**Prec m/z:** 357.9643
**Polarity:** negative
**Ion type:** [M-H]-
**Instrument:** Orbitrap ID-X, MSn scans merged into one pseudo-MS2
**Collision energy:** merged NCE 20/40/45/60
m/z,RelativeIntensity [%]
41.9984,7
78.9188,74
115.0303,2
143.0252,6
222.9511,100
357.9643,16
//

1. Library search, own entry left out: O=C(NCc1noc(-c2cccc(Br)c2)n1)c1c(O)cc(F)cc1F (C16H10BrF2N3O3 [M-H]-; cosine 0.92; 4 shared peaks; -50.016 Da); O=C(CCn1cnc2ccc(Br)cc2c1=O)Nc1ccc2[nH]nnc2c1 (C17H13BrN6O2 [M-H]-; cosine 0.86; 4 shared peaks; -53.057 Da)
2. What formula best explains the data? C15H10BrN3OS
3. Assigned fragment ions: 78.9188 Br-; 41.9984 CNO-
4. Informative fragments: 78.9188 = bromide, 41.9984 = cyanate
5. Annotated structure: O=C(Nc1nc(-c2ccccc2)ns1)c1cccc(Br)c1
